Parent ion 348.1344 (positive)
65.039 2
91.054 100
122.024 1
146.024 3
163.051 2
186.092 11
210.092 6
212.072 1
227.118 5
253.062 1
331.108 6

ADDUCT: [M+H]+
CANDIDATE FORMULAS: C20H17N3O3 (+0.4 ppm), C12H27ClNO6P (+1.9 ppm), C11H23ClFN3O6 (+3.4 ppm), C14H19F2N3O5 (-6.2 ppm), C9H23Cl2N7O3 (+9.2 ppm); 74 CHNOPSFCl formulas within 10 ppm
FORMULA: C20H17N3O3
FRAGMENTS: 331.108 C20H15N2O3+; 186.092 C12H12NO+; 91.054 C7H7+
SMILES: NC(=O)c1ccccc1NC(=O)c1ccc(OCc2ccccc2)nc1
INSTRUMENT: Bruker timsTOF Pro 2
COLLISION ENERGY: stepped 20/40/60 eV
CCS: 187.5
